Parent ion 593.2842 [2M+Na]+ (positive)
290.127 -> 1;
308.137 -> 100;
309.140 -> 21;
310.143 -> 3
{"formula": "C16H19N3O2", "instrument": "Bruker timsTOF Pro 2", "collision_energy": "20/40/60 eV combined", "ccs": "254.3"}
